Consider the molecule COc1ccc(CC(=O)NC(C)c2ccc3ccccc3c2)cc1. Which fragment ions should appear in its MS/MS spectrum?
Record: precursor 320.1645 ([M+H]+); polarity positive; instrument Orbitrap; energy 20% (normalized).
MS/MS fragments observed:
121.0647 [0.07] <C8H9O+>, 155.0854 [1.00] <C12H11+>, 166.0862 [0.37] <C9H12NO2+>
